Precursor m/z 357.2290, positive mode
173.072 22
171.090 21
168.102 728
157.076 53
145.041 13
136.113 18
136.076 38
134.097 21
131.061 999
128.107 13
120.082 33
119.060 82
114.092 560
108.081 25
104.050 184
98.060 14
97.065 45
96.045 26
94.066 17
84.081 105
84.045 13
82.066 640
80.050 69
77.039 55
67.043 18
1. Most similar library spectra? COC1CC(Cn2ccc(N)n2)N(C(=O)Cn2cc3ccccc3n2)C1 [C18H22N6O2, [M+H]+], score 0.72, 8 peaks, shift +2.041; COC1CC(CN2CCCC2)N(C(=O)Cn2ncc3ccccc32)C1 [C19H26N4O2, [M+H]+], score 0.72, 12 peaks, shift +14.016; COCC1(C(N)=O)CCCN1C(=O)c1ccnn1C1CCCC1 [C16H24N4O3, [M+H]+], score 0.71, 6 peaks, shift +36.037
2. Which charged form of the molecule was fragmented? [M+H]+
3. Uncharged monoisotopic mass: 356.2212
4. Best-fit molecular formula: C20H28N4O2
5. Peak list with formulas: 168.102 C9H14NO2+; 131.061 C8H7N2+; 119.060 C7H7N2+; 114.092 C6H12NO+; 84.081 C5H10N+; 82.066 C5H8N+; 80.050 C5H6N+; 77.039 C6H5+
6. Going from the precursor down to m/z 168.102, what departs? C11H15N3
7. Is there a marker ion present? 77.039 = phenyl
8. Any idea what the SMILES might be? COC1CC(CN2CCCC2)N(C(=O)CCn2cnc3ccccc32)C1
9. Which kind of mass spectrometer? Bruker timsTOF Pro 2
10. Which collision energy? 60 eV
11. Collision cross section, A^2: 175.5
